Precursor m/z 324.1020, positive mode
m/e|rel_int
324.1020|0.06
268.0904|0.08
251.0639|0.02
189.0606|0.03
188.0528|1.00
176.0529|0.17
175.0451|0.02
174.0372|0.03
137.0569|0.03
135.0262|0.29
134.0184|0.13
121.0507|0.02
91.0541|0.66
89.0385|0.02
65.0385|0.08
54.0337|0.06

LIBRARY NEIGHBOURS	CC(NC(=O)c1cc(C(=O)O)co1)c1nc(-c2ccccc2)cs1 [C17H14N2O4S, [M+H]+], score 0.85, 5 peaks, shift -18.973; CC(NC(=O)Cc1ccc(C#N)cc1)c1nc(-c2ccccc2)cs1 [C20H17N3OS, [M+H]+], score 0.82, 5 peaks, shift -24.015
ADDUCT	[M+H]+
CANDIDATE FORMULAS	C12H11F2N7O2 (+1.5 ppm), C15H13N7S (-1.8 ppm), C14H17N3O4S (+2.3 ppm), C10H21F3NO3PS (+4.8 ppm); 34 CHNOPSFCl formulas within 5 ppm
FORMULA	C15H13N7S
FRAGMENTS	189.0606 C11H11NS+, 188.0528 C11H10NS+, 176.0529 C10H10NS+
SMILES	c1ccc(-c2csc(CCNc3ccc4nnnn4n3)n2)cc1
INSTRUMENT	Orbitrap ID-X, MSn scans merged into one pseudo-MS2
COLLISION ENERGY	merged NCE 15/20/40/60
